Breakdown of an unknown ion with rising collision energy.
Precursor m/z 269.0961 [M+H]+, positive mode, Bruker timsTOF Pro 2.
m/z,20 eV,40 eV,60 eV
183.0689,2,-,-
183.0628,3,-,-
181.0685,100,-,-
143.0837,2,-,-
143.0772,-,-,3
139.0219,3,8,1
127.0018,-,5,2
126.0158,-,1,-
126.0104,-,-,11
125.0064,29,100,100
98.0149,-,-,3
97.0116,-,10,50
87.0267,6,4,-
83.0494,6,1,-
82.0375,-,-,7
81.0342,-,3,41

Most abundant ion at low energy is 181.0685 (C10H13OS+); at high energy it is 125.0064 (C6H5OS+).
Question: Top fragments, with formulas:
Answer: 181.0685 C10H13OS+, 125.0064 C6H5OS+, 97.0116 C5H5S+, 81.0342 C5H5O+
Question: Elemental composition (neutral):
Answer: C12H16N2O3S
Question: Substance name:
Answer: {2-[(4-hydroxyphenyl)sulfanyl]-3-methylbutanoyl}urea
Question: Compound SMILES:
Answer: CC(C)C(Sc1ccc(O)cc1)C(=O)NC(N)=O
